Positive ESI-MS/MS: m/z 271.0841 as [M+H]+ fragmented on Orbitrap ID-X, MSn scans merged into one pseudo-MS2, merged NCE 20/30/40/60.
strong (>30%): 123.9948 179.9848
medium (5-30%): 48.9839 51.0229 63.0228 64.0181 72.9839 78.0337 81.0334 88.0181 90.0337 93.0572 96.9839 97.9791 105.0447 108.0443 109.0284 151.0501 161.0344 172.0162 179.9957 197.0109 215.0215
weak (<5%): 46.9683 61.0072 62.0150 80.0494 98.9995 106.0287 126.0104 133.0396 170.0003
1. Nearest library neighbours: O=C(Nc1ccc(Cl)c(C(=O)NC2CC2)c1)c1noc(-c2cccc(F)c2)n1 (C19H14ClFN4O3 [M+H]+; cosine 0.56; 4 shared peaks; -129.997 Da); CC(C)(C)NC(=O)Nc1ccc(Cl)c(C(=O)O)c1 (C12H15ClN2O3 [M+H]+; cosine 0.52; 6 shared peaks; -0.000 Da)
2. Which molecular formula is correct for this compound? C12H15ClN2O3
3. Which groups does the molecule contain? carboxylic acid, urea, benzene ring, aryl chloride
4. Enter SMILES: CC(C)(C)NC(=O)Nc1cc(C(=O)O)ccc1Cl
